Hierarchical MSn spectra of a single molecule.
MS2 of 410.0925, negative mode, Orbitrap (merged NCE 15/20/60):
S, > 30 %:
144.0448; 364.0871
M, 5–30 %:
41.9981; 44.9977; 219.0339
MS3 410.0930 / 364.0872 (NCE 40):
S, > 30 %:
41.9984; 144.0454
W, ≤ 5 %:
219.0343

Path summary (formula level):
C19H16N5O4S-, minus CH2O2 gives C18H14N5O2S-
What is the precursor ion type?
[M+HCOO]-
So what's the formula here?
C18H15N5O2S
What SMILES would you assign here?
O=C(Cc1csc(-c2ncccn2)n1)NCc1ccc2c(c1)CC(=O)N2
